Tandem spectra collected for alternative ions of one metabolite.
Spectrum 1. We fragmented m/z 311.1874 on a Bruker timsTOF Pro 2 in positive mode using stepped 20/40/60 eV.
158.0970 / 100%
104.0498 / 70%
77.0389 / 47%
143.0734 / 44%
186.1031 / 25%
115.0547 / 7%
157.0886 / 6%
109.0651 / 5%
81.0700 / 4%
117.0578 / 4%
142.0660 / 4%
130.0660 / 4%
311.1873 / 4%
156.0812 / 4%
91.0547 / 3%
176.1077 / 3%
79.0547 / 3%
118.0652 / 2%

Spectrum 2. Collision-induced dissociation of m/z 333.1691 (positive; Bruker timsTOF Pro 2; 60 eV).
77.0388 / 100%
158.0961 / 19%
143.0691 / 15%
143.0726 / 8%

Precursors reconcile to 310.1801 from 311.1874 as [M+H]+, 310.1799 from 333.1691 as [M+Na]+.
Formula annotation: C18H22N4O. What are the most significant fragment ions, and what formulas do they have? from the [M+H]+ precursor, 186.1031 C11H12N3+; 109.0651 C7H9O+; 104.0498 C7H6N+; 81.0700 C6H9+; 77.0389 C6H5+. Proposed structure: CC(C)(NC(=O)C1C2CCCC21)c1cn(-c2ccccc2)nn1.
